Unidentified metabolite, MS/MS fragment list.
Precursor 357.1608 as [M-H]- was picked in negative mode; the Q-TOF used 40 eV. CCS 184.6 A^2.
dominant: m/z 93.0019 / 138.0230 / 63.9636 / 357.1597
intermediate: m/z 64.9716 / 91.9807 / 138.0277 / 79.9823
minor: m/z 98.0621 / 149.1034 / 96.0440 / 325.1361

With [M-H]- as the ion type, we get M = 357.1608 + 1.0073 = 358.1681.
10 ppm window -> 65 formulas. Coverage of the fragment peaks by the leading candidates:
C12H27FN4O5S -1.5 ppm, 100%
C15H26N4O4S +1.7 ppm, 100%
C13H31N2O5PS -2.9 ppm, 99%
C14H31ClN2O4S -3.4 ppm, 99%
C10H27ClN8O2S +4.1 ppm, 77%
Tied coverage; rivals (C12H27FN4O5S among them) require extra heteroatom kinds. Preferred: C15H26N4O4S, +1.7 ppm, RDBE 5.
Candidate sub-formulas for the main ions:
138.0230 C3H8NO3S-, loss of C12H17N3O
98.0621 C5H8NO-, loss of C10H17N3O3S
93.0019 C2H5O2S-, loss of C13H20N4O2
91.9807 CH2NO2S-, loss of C14H23N3O2
79.9823 H2NO2S-, loss of C15H23N3O2
64.9716 HO2S-, loss of C15H24N4O2
63.9636 O2S-, loss of C15H25N4O2
Substructures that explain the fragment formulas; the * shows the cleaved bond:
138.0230 *NS(=O)(=O)CCOC
98.0621 *CCC(=O)N(*)CC
93.0019 *CCS(*)(=O)=O
79.9823 *NS(*)(=O)=O
Confirmed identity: N-{[(2S,3R)-1-ethyl-2-(1-methyl-1H-imidazol-2-yl)-6-oxopiperidin-3-yl]methyl}-2-methoxyethane-1-sulfonamide, C15H26N4O4S, CCN1C(=O)CCC(CNS(=O)(=O)CCOC)C1c1nccn1C
